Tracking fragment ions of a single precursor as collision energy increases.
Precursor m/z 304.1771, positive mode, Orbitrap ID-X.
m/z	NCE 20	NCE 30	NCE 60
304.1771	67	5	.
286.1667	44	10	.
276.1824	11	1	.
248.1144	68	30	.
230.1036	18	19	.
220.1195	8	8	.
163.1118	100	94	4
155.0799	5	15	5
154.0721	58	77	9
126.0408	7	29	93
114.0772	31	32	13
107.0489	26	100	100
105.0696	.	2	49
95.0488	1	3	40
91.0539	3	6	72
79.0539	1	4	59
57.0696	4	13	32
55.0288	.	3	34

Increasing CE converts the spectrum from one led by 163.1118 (C11H15O+) to one led by 107.0489 (C7H7O+).
ADDUCT	[M+H]+
FRAGMENTS	286.1667 C15H20N5O+, 276.1824 C14H22N5O+, 248.1144 C11H14N5O2+, 230.1036 C11H12N5O+, 163.1118 C11H15O+, 155.0799 C5H9N5O+, 154.0721 C5H8N5O+, 126.0408 C3H4N5O+
FORMULA	C15H21N5O2
SMILES	CCC(C)c1ccc(OCC(=O)Nc2nnn(CC)n2)cc1
